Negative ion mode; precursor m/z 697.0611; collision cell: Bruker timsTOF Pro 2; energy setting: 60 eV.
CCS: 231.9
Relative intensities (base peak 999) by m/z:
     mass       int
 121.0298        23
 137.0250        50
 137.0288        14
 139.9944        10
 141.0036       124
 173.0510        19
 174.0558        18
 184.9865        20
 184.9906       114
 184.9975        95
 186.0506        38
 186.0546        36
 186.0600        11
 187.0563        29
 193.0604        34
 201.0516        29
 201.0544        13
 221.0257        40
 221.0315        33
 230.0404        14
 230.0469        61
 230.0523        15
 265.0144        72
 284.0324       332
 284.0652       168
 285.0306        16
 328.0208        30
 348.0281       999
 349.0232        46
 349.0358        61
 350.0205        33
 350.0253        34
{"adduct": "[2M-H]-", "formula": "C12H10F3N3O4S", "smiles": "O=C(O)c1ccc(S(=O)(=O)Nc2cnn(CC(F)(F)F)c2)cc1"}
